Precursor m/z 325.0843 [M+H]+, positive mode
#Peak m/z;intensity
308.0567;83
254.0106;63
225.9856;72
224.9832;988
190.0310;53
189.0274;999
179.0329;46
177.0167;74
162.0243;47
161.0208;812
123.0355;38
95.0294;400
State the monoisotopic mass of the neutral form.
324.0755
Formula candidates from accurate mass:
C11H20ClF3O3S (-1.1 ppm), C12H15F3N2O3S (+4.6 ppm), C9H20Cl2F2N4S (+5.1 ppm), C9H16N4O7S (+9.4 ppm); 84 CHNOPSFCl formulas within 10 ppm
Formula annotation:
C12H15F3N2O3S
Assign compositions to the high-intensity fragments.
308.0567 C12H13F3NO3S+; 254.0106 C8H7F3NO3S+; 224.9832 C7H4F3O3S+; 161.0208 C7H4F3O+
Proposed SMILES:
NC1CCCN(S(=O)(=O)c2ccc(OC(F)(F)F)cc2)C1
MS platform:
Bruker timsTOF Pro 2
Collision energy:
40 eV
Collision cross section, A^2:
172.3
